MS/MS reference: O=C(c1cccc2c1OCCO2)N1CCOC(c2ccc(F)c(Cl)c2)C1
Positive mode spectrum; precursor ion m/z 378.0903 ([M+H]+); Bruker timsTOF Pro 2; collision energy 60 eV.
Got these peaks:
<Mz>163.0400 107.0135 107.0500 135.0449 77.0390 79.0548 137.0241 121.0300 200.0640 172.0695 199.0559 171.0612 183.0610 184.0684 79.0184 119.0133</Mz>
<int>100 71 20 13 11 10 9 7 6 5 5 4 4 3 3 3</int>
<annotation>"" "" "" "" "C6H5+" "" "" "" "C10H12ClFN+" "" "" "" "" "" "C5H3O+" ""</annotation>
Collision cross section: 185.1
